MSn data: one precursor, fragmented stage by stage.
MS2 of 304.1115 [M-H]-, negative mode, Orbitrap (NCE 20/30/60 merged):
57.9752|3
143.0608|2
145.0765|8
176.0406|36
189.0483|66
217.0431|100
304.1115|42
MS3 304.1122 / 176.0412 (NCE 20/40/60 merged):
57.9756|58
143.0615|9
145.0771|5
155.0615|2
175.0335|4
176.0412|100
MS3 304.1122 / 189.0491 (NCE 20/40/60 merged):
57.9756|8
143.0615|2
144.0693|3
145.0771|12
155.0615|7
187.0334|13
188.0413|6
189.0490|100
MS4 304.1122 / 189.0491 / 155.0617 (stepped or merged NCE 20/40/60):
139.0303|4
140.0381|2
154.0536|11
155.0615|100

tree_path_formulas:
C15H18N3O2S-, minus C6H10NO2 gives C9H8N2S-
C15H18N3O2S-, minus C5H9NO2 gives C10H9N2S-, minus H2S gives C10H7N2-
{"formula": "C15H19N3O2S", "smiles": "Cc1ccc2[nH]c(SCC(=O)N3CCOCC3)nc2c1C"}
